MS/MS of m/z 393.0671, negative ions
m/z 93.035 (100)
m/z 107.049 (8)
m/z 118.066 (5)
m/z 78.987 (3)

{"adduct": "[M-H]-", "formula": "C18H19ClN2O4S", "fragments": "118.066 C8H8N-; 107.049 C7H7O-; 93.035 C6H5O-; 78.987 CH3O2S-", "rdbe": "10", "groups": "sulfone, urea, benzene ring, aryl chloride", "smiles": "CS(=O)(=O)c1ccc(CNC(=O)NC2c3ccccc3OC2C)cc1Cl", "instrument": "Bruker timsTOF Pro 2", "collision_energy": "60 eV", "ccs": "193.9"}
